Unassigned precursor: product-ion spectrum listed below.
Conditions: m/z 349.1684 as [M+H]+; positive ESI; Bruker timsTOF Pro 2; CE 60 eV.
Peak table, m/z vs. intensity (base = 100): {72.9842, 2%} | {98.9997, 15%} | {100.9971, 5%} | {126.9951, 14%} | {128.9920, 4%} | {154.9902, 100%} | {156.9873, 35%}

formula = C19H25ClN2O2
smiles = O=C(NCC1CCN(C2CC2)C1)c1ccc(OC2CCC2)cc1Cl
